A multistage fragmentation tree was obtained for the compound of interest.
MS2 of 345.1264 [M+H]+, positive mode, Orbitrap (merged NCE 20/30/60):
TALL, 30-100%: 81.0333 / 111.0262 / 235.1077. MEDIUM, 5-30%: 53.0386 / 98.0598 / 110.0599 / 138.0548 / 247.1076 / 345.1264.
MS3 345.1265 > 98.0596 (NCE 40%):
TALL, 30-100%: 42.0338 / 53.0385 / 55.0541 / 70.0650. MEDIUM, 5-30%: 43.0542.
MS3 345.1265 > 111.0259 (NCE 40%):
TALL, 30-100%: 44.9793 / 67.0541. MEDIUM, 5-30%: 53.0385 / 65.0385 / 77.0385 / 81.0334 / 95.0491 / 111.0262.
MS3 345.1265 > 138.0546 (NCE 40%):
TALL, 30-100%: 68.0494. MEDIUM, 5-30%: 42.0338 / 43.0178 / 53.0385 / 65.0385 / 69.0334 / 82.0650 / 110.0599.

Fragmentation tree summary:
C18H21N2O3S+ -(C13H13NO2S)-> C5H8NO+
C18H21N2O3S+ -(C12H14N2O3)-> C6H7S+
C18H21N2O3S+ -(C11H13NOS)-> C7H8NO2+
Anyone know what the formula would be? C18H20N2O3S
Elucidated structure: Cc1noc(C)c1CC(=O)N(CCc1cccs1)Cc1ccoc1
